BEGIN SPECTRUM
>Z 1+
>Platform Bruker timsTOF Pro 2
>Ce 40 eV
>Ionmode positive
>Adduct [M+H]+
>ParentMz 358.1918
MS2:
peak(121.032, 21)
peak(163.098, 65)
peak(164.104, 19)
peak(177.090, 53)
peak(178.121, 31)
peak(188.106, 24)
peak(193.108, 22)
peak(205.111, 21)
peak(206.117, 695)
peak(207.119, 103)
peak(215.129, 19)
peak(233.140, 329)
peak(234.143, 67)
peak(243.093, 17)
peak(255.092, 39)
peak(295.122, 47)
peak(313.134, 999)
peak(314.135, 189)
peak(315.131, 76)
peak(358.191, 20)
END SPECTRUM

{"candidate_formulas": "C12H28FN5O4S (-0.2 ppm), C15H27N5O3S (+3.0 ppm), C13H26F3N5OS (+9.8 ppm), C15H30F2NO4P (-9.9 ppm); 45 CHNOPSFCl formulas within 10 ppm", "formula": "C15H27N5O3S", "fragments": "313.134 C13H21N4O3S+, 233.140 C12H17N4O+, 163.098 C8H11N4+", "rdbe": "5", "groups": "sulfone; alcohol; tertiary amine; pyrrolidine; pyrimidine", "smiles": "CN(C)CC1CC(O)CN1c1cc(NCCCS(C)(=O)=O)ncn1"}
